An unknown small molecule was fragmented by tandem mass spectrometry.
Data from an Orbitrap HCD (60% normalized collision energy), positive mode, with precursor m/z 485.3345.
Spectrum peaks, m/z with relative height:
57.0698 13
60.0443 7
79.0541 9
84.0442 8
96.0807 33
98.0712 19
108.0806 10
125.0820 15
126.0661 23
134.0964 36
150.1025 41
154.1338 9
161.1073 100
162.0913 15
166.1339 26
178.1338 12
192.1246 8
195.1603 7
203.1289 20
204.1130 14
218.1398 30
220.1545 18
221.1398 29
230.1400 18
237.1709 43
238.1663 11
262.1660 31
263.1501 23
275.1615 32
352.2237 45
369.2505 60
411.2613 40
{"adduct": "[M+H]+", "formula": "C25H40N8O2", "groups": "amide; lactam; secondary amine; aniline nitrogen; pyrazole", "smiles": "CC(=O)NC1CC(NC(C)(C)C)CCC1N1CCC(Nc2ncnc3cc(C(C)(C)C)nn23)C1=O"}
